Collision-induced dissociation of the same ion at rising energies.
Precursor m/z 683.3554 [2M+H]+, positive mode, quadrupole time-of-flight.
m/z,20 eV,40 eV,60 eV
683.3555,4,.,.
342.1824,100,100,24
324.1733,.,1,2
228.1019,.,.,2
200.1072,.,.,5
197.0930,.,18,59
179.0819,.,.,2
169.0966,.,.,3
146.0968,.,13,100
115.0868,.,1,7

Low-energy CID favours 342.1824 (C19H24N3O3+), whereas high-energy CID favours 146.0968 (C10H12N+).
Question: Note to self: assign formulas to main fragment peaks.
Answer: 342.1824 C19H24N3O3+; 197.0930 C9H13N2O3+; 146.0968 C10H12N+
Question: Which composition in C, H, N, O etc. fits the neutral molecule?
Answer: C19H23N3O3
Question: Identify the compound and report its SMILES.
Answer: C1CCC(NC(=O)C2CC(=O)N(c3ccc4c(c3)CCC4)C2)C(=O)N1
